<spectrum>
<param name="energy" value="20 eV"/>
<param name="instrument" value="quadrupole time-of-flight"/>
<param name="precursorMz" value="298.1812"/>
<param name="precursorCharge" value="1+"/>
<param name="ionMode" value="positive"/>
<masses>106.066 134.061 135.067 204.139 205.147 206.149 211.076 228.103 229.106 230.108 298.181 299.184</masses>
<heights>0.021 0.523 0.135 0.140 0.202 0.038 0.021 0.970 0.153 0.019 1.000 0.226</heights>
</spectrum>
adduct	[M+H]+
neutral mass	297.1729
precursor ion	C19H24NO2+
fragments	228.103 C14H14NO2+; 205.147 C13H19NO+; 134.061 C8H8NO+
formula	C19H23NO2
rdbe	9
groups	amide, benzene ring
smiles	CC(C)C(C)NC(=O)c1ccc(COc2ccccc2)cc1
name	N-(3-methylbutan-2-yl)-4-(phenoxymethyl)benzamide
